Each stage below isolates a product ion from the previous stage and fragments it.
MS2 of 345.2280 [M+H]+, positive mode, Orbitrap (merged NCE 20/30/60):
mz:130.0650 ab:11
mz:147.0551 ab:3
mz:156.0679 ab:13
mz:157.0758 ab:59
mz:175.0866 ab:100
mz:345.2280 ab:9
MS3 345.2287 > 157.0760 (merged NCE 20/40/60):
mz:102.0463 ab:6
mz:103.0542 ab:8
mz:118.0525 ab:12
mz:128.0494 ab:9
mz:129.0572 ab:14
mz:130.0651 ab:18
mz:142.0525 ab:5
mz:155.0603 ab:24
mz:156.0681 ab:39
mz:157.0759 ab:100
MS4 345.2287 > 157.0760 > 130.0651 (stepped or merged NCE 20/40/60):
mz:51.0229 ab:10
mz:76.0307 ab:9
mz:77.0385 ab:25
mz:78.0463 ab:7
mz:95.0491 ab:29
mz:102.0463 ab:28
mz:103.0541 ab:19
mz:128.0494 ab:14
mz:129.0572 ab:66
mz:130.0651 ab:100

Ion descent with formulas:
C19H29N4O2+ -(C9H20N2O2)-> C10H9N2+ -(CHN)-> C9H8N+
{"formula": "C19H28N4O2", "smiles": "O=C(NC1CCCN(C(=O)c2cccnc2N2CCCC2)C1)C(C)C"}
